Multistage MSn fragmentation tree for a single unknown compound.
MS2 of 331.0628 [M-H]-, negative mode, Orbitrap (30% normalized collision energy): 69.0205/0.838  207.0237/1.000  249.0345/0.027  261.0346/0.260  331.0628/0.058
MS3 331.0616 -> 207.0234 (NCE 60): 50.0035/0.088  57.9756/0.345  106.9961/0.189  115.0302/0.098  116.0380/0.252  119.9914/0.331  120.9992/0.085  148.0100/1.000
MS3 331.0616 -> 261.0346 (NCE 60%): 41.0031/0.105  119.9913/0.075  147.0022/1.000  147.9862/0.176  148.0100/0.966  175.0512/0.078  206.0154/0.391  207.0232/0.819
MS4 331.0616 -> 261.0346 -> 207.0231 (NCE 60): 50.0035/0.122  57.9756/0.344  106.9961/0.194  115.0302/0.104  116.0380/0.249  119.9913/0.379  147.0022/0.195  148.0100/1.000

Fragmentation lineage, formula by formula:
C13H11N6O3S- -(C4H4N4O)-> C9H7N2O2S-
C13H11N6O3S- -(CH2N4)-> C12H9N2O3S- -(C3H2O)-> C9H7N2O2S-
- Elemental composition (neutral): C13H12N6O3S
- Please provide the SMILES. COC(=O)c1ccc2nc(NC(=O)CCn3cnnn3)sc2c1
